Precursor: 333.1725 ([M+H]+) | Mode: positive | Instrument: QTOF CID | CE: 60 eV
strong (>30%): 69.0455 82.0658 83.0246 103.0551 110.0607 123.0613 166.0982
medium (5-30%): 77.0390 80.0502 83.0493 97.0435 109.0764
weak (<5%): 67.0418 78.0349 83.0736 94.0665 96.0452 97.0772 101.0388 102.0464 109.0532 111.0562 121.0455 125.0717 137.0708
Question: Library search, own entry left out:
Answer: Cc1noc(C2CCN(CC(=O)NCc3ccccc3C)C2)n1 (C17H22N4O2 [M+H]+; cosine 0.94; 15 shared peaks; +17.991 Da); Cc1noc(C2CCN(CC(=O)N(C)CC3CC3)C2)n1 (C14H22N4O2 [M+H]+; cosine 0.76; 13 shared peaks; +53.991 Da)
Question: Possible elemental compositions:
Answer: C9H23ClF2N8O (+0.2 ppm), C10H21FN10S (-1.0 ppm), C17H21FN4O2 (+1.1 ppm), C14H27F3O3S (+5.8 ppm), C10H26F2N6S2 (+7.2 ppm); 41 CHNOPSFCl formulas within 10 ppm
Question: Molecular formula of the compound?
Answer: C17H21FN4O2
Question: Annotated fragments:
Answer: 123.0613 C8H8F+, 83.0493 C5H7O+, 82.0658 C5H8N+, 77.0390 C6H5+, 69.0455 C3H5N2+
Question: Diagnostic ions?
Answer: 77.0390 = phenyl
Question: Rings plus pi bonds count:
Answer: 9
Question: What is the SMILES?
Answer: Cc1noc(C2CCN(CC(=O)NCc3ccc(C)c(F)c3)C2)n1
